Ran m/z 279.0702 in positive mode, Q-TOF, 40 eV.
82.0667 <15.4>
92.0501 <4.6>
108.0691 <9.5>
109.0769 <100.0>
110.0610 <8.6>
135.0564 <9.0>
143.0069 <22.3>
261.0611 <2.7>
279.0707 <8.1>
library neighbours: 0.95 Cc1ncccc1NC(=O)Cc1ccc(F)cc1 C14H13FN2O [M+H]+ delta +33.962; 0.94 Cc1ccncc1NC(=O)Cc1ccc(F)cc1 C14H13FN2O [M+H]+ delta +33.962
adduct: [M+H]+
neutral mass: 278.0622
candidate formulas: C14H12ClFN2O (+2.5 ppm), C14H14O4S (+5.9 ppm), C17H11ClN2 (+6.6 ppm), C9H12ClF5N2 (+7.2 ppm), C9H15ClN4O2S (+9.0 ppm); 43 CHNOPSFCl formulas within 10 ppm
formula: C14H12ClFN2O
precursor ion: C14H13ClFN2O+
fragments: 143.0069 C7H5ClF+
smiles: Cc1ncccc1NC(=O)Cc1cccc(Cl)c1F
name: 2-(3-chloro-2-fluorophenyl)-N-(2-methylpyridin-3-yl)acetamide
